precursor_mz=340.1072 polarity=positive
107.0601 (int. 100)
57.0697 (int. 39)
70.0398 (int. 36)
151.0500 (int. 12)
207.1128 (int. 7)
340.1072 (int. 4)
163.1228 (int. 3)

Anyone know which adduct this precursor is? [M+H]+. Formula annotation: C13H17N5O4S. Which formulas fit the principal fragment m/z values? 70.0398 C2H4N3+; 57.0697 C4H9+. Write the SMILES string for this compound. CCCCOC(=O)Nc1ccc(S(=O)(=O)Nn2cnnc2)cc1. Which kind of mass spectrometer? Orbitrap ID-X. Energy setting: NCE 30.
